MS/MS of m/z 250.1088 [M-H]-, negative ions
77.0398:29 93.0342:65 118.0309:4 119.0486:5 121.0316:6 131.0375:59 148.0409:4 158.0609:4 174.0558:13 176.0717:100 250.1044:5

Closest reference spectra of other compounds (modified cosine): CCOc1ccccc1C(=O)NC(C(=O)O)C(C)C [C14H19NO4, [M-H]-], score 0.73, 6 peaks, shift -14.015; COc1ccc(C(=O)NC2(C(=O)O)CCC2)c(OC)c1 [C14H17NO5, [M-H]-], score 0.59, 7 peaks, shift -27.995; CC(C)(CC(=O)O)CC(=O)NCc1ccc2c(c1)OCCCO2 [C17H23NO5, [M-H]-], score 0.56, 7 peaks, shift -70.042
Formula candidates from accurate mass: C13H17NO4 (+1.3 ppm), C14H13N5 (-4.1 ppm), C11H22FNS2 (-6.7 ppm); 9 CHNOPSFCl formulas within 10 ppm
Predicted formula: C13H17NO4
What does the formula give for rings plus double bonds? 6
Can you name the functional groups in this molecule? carboxylic acid, amide, methoxy, benzene ring
Structural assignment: COc1ccccc1C(=O)NC(C(=O)O)C(C)C
Assigned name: 2-[(2-methoxyphenyl)formamido]-3-methylbutanoic acid
Which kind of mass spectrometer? Bruker timsTOF Pro 2
Energy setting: 40 eV
Collision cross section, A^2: 160.3
